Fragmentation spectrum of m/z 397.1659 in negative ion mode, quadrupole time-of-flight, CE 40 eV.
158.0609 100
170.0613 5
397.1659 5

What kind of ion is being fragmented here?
[M-H]-
Candidate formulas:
C11H24ClF5N8 (-0.2 ppm), C9H20F6N10O (+1.5 ppm), C24H22N4O2 (-2.8 ppm), C14H31N4O5PS (-5.3 ppm); 108 CHNOPSFCl formulas within 10 ppm
Which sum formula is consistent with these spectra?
C24H22N4O2
Fragment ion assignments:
170.0613 C11H8NO-; 158.0609 C10H8NO-
Write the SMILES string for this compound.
CN(c1ccccc1)c1ccc(C(=O)N2CCC3(C2)C(=O)Nc2ccccc23)cn1
